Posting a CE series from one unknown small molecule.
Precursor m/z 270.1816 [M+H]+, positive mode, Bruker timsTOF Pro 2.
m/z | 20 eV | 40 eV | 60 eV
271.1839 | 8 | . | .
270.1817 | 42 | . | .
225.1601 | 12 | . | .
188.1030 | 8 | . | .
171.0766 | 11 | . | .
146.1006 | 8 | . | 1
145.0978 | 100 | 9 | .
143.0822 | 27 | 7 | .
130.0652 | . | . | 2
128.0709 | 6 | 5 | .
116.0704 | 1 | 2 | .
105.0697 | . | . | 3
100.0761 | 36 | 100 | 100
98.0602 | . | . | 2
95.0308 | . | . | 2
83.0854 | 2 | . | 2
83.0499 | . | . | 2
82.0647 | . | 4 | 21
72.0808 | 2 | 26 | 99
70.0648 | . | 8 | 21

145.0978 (C6H13N2O2+) rules the low-energy spectrum, and 100.0761 (C5H10NO+) rules the high-energy one.
Assigned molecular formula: C13H23N3O3
Proposed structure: CC1CN(C(=O)NCC2(C)CCC2)CC(C(N)=O)O1
Can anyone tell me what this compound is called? (6R)-6-methyl-N4-[(1-methylcyclobutyl)methyl]morpholine-2,4-dicarboxamide
